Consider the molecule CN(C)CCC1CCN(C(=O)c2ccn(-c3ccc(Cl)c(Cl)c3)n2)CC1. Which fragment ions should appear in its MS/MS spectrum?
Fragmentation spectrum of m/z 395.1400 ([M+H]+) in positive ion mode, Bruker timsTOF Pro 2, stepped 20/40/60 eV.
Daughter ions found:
Major (over 30%): 238.978 [C10H5Cl2N2O+],395.141 [C19H25Cl2N4O+]. Moderate (5 to 30%): 176.015,350.083 [C17H18Cl2N3O+]. Minor (up to 5%): 256.988.
Ion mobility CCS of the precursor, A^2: 191.2
